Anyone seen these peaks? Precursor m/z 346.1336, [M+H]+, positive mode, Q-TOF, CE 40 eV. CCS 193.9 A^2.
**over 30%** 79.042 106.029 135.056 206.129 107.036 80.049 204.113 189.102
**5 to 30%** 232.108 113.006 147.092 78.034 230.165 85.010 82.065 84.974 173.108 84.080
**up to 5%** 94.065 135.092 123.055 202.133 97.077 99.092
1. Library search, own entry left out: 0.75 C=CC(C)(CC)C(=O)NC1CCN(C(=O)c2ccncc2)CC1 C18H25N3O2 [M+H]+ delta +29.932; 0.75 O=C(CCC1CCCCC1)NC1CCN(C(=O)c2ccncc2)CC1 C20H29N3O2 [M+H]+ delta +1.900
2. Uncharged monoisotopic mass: 345.1259
3. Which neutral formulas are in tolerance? C24H15N3 (-0.8 ppm), C16H19N5O2S (+1.1 ppm), C13H17F2N5O4 (+4.2 ppm); 64 CHNOPSFCl formulas within 10 ppm
4. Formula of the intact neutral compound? C16H19N5O2S
5. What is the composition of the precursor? C16H20N5O2S+
6. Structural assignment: CCc1nnsc1C(=O)NC1CCN(C(=O)c2ccncc2)CC1
